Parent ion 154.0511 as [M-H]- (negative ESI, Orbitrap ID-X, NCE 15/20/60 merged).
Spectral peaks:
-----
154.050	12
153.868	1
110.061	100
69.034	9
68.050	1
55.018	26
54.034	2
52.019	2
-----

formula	C7H9NO3
groups	carboxylic acid
smiles	CCc1nc(C)c(C(=O)O)o1
